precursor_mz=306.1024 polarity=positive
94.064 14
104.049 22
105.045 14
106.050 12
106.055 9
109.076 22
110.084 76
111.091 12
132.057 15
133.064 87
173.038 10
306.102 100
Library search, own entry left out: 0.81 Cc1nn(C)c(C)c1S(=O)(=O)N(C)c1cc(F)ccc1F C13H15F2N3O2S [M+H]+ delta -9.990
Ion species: [M+H]+
Monoisotopic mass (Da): 305.0946
From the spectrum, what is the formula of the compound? C13H15N5O2S
Which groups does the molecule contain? aniline nitrogen; sulfonamide; benzene ring; pyrazole
Proposed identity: N-(1H-indazol-4-yl)-1,3,5-trimethyl-1H-pyrazole-4-sulfonamide
Please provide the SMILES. Cc1nn(C)c(C)c1S(=O)(=O)Nc1cccc2[nH]ncc12
Which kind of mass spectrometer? Bruker timsTOF Pro 2
Collision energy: 20/40/60 eV combined
Collision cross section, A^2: 163.7
